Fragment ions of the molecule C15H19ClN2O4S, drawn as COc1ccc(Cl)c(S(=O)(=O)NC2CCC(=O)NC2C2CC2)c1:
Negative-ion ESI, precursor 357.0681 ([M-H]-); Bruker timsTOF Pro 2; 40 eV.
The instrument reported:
357.0682=3%
219.9843=100%
204.9612=8%
168.9835=3%
156.0219=27%
153.1031=5%
140.9984=14%
121.0155=2%
105.0209=2%
77.9646=5%
CCS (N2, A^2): 188.8
